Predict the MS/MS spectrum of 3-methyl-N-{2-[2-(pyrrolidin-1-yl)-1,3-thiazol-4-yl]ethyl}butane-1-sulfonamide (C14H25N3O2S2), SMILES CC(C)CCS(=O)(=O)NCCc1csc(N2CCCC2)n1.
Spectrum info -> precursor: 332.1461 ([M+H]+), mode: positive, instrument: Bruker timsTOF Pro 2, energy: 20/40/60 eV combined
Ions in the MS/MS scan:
[332.1470, 100](C14H26N3O2S2+) [181.0801, 94](C9H13N2S+) [169.0798, 33](C8H13N2S+) [168.0722, 23](C8H12N2S+) [139.0330, 10](C6H7N2S+) [85.0108, 10] [97.0765, 6] [127.0332, 6](C5H7N2S+) [183.0766, 5] [170.0785, 5] [114.0377, 3](C5H8NS+)
CCS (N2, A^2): 178.3
